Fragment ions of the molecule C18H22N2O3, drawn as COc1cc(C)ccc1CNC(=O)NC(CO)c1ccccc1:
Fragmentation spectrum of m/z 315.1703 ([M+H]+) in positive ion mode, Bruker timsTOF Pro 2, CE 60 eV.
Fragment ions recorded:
STRONG	77.039 [C6H5+] / 79.054 [C6H7+] / 103.055 [C8H7+] / 105.070 [C8H9+]
MEDIUM	91.055 [C7H7+] / 135.080 [C9H11O+]
WEAK	121.066 [C8H9O+]
Collision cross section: 175.2
